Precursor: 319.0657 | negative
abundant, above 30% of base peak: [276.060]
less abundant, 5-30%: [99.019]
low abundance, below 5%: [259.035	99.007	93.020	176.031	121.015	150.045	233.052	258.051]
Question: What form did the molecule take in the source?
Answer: [M-H]-
Question: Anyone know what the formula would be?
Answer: C11H11F3N4O4
Question: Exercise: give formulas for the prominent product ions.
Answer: 276.060 C10H9F3N3O3-; 259.035 C10H6F3N2O3-; 99.019 C3H3N2O2-
Question: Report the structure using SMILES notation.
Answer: NC(=O)C(NC(=O)c1ccc(OCC(F)(F)F)nc1)C(N)=O
Question: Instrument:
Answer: Bruker timsTOF Pro 2
Question: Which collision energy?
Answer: stepped 20/40/60 eV
Question: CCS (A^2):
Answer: 180.2
